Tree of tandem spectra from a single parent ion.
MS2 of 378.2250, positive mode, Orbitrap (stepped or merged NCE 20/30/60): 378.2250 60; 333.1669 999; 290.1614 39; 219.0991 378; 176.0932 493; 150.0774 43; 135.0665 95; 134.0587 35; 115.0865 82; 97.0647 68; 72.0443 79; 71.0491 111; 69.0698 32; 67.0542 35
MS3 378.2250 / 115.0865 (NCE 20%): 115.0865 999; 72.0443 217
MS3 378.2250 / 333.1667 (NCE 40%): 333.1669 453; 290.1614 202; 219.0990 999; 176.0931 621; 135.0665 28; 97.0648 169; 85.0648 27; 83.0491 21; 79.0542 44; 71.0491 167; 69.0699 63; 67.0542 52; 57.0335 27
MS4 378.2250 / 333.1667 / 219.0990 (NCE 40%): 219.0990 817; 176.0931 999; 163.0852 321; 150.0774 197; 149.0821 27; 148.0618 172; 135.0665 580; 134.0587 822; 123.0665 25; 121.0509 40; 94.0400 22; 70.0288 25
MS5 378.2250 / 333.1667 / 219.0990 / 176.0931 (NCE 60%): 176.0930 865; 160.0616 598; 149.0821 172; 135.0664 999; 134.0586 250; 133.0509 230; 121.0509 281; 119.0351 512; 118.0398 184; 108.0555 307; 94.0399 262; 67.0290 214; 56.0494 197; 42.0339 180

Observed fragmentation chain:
C17H28N7O3+, minus C12H17N5O2 gives C5H11N2O+
C17H28N7O3+, minus C2H7N gives C15H21N6O3+, minus C6H10O2 gives C9H11N6O+, minus CHNO gives C8H10N5+
- which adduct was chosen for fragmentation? [M+H]+
- Elemental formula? C17H27N7O3
- Give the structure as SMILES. CN(C)C(=O)NCCN(C)c1ncnc2c1ncn2CC(O)C1CCCO1
